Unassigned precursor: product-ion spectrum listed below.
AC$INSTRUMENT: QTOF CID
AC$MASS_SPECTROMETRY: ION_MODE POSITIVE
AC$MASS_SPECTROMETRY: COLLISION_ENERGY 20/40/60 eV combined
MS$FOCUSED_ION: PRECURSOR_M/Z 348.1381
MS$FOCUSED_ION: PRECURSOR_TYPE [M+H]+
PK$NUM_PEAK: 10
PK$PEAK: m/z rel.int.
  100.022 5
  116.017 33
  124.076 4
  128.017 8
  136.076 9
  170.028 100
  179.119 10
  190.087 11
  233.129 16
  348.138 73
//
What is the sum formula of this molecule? C17H21N3O3S. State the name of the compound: 3-{3-[4-(2-hydroxyphenyl)piperazin-1-yl]-3-oxopropyl}-4-methyl-2,3-dihydro-1,3-thiazol-2-one. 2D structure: Cc1csc(=O)n1CCC(=O)N1CCN(c2ccccc2O)CC1.
